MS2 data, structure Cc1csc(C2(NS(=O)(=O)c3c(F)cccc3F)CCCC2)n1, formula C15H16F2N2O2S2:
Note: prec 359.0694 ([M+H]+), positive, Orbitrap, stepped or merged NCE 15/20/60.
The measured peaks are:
67.054(97); 73.011(27); 100.022(257); 112.022(60); 137.030(23); 138.037(59); 151.045(24); 164.053(31); 166.069(999); 359.070(43)
